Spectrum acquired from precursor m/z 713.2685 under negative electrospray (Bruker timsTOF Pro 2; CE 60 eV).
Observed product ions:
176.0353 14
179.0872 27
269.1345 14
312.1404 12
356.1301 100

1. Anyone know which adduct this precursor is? [2M-H]-
2. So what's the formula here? C20H20FNO4
3. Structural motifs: carboxylic acid; amide; benzene ring; aryl fluoride
4. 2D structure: O=C(O)c1cccc(CNC(=O)C2(c3ccc(F)cc3)CCOCC2)c1
